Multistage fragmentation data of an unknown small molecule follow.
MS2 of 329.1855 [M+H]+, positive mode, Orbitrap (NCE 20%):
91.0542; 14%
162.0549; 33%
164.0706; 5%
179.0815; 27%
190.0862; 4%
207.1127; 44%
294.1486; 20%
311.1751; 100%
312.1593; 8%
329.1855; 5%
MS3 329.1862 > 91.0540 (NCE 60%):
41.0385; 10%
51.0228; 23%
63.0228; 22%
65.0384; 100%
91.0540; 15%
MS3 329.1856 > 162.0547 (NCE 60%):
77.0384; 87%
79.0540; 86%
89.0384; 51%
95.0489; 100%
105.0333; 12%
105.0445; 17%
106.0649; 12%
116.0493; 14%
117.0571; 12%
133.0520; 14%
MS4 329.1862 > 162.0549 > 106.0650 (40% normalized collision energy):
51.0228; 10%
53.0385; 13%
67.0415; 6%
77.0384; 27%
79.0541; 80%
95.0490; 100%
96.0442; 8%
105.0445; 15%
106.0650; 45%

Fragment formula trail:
C19H25N2O3+ -(C12H18N2O3)-> C7H7+
C19H25N2O3+ -(C10H17NO)-> C9H8NO2+ -(C2O2)-> C7H8N+
{"formula": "C19H24N2O3", "smiles": "CC(CCc1ccccc1)NCC(O)c1ccc(O)c(C(N)=O)c1", "name": "labetalol"}
